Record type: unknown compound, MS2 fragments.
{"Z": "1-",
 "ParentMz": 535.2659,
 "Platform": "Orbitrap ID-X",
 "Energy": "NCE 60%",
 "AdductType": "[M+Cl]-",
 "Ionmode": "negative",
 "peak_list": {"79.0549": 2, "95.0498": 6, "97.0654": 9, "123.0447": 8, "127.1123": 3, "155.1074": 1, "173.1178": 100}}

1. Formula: C26H44O9
2. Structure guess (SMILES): O=C(O)CCCCCCCCOC(=O)C=C(C)CC1OCC(CC2OC2C(C)C(C)O)C(O)C1O
3. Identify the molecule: Mupirocin
